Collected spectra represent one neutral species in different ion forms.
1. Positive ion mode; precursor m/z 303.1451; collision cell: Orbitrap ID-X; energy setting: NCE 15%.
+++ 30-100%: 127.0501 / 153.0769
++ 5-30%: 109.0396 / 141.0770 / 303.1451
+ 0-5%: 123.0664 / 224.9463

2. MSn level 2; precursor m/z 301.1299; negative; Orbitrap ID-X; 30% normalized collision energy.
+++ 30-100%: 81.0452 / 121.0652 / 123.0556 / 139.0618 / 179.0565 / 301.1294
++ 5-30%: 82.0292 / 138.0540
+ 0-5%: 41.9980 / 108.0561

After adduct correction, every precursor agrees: 302.1378 from 303.1451 as [M+H]+, 302.1372 from 301.1299 as [M-H]-.
{"formula": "C15H18N4O3", "fragments": "from the [M+H]+ precursor, 153.0769 C6H9N4O+; 141.0770 C5H9N4O+; 123.0664 C5H7N4+; 109.0396 C5H5N2O+", "smiles": "CCc1ccc(OCC(=O)NNC(=O)c2cc(C)[nH]n2)cc1"}
